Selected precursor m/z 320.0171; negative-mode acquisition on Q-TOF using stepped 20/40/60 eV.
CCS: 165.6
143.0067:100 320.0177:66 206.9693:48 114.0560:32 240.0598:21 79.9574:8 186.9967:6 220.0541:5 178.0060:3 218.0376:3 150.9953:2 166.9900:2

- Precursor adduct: [M-H]-
- MolecularFormula: C12H13ClFNO4S
- Which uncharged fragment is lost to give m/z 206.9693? C5H7NO2
- Please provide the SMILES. C=CCN(CC(=O)O)S(=O)(=O)Cc1cc(Cl)ccc1F
